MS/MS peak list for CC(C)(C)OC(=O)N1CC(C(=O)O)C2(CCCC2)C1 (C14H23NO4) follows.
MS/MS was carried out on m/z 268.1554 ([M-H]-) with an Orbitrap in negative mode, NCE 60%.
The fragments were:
41.0028 3 C2HO-
57.0340 100 C3H5O-
73.0652 58
168.1020 26
